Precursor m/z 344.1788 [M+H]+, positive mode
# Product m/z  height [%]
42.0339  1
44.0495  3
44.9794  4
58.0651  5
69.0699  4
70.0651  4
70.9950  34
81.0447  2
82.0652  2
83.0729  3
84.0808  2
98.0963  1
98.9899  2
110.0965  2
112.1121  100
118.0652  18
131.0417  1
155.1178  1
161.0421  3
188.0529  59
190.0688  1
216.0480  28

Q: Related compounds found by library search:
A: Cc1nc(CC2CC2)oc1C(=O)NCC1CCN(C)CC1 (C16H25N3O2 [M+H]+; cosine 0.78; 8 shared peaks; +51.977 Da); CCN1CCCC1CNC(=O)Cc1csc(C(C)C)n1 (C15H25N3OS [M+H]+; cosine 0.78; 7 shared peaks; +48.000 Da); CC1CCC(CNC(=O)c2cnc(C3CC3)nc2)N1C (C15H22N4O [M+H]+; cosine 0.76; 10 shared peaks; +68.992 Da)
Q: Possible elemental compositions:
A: C19H25N3OS (-0.9 ppm), C13H24F3N3O4 (-1.1 ppm), C14H28F2NO4P (-2.6 ppm); 20 CHNOPSFCl formulas within 5 ppm
Q: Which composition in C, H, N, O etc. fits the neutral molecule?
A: C19H25N3OS
Q: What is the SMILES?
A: Cc1ccc(-c2nc(CC(=O)NCC3CCN(C)CC3)cs2)cc1
Q: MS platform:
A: Orbitrap ID-X
Q: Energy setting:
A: 60% (normalized)
